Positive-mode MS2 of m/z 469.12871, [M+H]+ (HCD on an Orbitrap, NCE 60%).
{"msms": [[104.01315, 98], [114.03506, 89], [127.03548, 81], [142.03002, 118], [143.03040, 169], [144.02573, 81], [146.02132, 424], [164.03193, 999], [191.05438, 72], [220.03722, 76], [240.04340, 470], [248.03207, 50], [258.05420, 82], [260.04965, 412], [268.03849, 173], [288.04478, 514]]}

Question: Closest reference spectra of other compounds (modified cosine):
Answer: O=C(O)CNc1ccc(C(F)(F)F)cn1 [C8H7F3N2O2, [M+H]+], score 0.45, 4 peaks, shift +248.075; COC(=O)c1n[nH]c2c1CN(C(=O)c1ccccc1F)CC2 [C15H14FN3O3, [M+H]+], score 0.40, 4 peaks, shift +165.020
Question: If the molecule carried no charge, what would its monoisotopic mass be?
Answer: 468.1221
Question: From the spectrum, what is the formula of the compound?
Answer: C21H17F5N4O3
Question: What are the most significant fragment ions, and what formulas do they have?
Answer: 268.03849 C13H6F4NO+; 240.04340 C12H6F4N+; 164.03193 C6H5F3NO+; 146.02132 C6H3F3N+; 143.03040 C7H5F2O+
Question: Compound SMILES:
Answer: c1nc(C(F)(F)F)ccc1Oc1c(F)cc(COc2cc3n(c(=O)n2)CCCN3C)cc1F
Question: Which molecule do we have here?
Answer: Lp-PLA2-IN-1
